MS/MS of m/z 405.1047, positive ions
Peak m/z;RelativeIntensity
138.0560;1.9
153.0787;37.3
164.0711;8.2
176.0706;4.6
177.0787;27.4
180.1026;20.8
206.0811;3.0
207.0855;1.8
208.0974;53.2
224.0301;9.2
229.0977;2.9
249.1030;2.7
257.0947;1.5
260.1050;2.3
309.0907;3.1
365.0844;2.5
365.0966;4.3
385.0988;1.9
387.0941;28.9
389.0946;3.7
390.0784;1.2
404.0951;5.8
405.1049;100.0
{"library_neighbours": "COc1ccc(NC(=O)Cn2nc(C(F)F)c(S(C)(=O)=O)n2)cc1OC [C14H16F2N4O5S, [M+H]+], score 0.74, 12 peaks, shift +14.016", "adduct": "[M+H]+", "candidate_formulas": "C15H18F2N4O5S (+2.0 ppm), C13H24O12S (-3.5 ppm), C17H20F3N2O2PS (+9.7 ppm); 218 CHNOPSFCl formulas within 10 ppm", "formula": "C15H18F2N4O5S", "fragments": "404.0951 C15H18F2N4O5S+, 387.0941 C15H17F2N4O4S+, 224.0301 C6H8F2N3O2S+, 208.0974 C11H14NO3+, 164.0711 C9H10NO2+", "smiles": "COc1ccc(NC(=O)C(C)n2nc(C(F)F)c(S(C)(=O)=O)n2)cc1OC", "instrument": "Bruker timsTOF Pro 2", "collision_energy": "20 eV", "ccs": "190.8"}
